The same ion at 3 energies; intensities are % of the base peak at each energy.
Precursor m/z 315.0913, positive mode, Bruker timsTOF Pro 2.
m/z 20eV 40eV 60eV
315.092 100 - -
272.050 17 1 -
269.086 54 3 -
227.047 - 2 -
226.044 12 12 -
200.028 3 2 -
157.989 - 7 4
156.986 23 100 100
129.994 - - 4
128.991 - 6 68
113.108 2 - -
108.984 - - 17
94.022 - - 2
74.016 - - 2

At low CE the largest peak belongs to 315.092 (C14H17ClFN2O3+); by high CE, 156.986 (C7H3ClFO+) is largest.
- Ion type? [M+H]+
- Assign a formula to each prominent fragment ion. 272.050 C12H12ClFNO3+; 269.086 C13H15ClFN2O+; 226.044 C11H10ClFNO+; 156.986 C7H3ClFO+; 128.991 C6H3ClF+; 108.984 C6H2Cl+
- What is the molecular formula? C14H16ClFN2O3
- Output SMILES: CC(C(=O)O)N1CCN(C(=O)c2c(F)cccc2Cl)CC1
